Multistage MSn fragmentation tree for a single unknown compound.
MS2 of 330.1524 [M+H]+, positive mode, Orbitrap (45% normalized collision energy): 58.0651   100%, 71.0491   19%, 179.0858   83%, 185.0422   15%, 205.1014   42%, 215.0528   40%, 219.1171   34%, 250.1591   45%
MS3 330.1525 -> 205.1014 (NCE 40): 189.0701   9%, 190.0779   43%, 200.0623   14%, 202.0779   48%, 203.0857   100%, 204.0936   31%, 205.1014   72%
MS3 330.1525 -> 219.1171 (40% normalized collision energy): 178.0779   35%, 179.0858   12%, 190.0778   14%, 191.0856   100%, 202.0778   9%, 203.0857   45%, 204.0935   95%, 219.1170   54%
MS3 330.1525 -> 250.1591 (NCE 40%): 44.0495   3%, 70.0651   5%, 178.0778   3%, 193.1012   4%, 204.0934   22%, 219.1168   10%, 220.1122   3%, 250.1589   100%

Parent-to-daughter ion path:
C19H24NO2S+ -(C3H11NO2S)-> C16H13+
C19H24NO2S+ -(C2H9NO2S)-> C17H15+
C19H24NO2S+ -(CH4O2S)-> C18H20N+
- Assigned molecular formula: C19H23NO2S
- Connectivity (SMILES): CN(C)CCCC1c2ccccc2-c2ccccc2CS1(=O)=O
